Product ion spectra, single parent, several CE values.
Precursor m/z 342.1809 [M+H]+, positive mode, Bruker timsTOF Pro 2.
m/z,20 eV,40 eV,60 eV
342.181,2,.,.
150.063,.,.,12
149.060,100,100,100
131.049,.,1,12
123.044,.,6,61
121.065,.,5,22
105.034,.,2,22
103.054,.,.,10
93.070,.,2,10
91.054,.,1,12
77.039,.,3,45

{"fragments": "149.060 C9H9O2+, 131.049 C9H7O+, 123.044 C7H7O2+, 121.065 C8H9O+, 105.034 C7H5O+, 91.054 C7H7+, 77.039 C6H5+", "formula": "C19H23N3O3", "smiles": "C1COc2ccc(Cn3nc(C)c(C4CCCC(=O)N4)c3C)cc2O1"}
